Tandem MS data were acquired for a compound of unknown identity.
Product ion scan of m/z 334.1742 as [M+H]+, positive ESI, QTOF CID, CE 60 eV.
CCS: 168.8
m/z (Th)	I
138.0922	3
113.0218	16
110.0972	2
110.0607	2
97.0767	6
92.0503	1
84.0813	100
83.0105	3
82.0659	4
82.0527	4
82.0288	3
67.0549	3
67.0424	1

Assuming [M+H]+, subtracting the adduct gives 334.1742 - 1.0073 = 333.1669 Da for the neutral.
Elemental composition C15H22F3N3O2 (+1.5 ppm, RDBE 5), picked from 34 formulas within 10 ppm.
Proposed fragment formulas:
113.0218 C3H4F3O+, loss of C12H19N3O
97.0767 C5H9N2+, loss of C10H14F3NO2
84.0813 C5H10N+, loss of C10H13F3N2O2; tetrahydropyridinium (piperidine type)
83.0105 C2H2F3+, loss of C13H21N3O2
82.0659 C5H8N+, loss of C10H15F3N2O2
82.0527 C4H6N2+, loss of C11H17F3NO2
82.0288 C4H4NO+, loss of C11H19F3N2O
67.0549 C5H7+, loss of C10H16F3N3O2
Give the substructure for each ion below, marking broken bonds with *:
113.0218 *COCC(F)(F)F
97.0767 *n1ccnc1CC
84.0813 *C1CCCN(*)C1
83.0105 *CC(F)(F)F
This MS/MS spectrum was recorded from CCc1nccn1C1CCCN(C(=O)CCOCC(F)(F)F)C1, which has the formula C15H22F3N3O2.
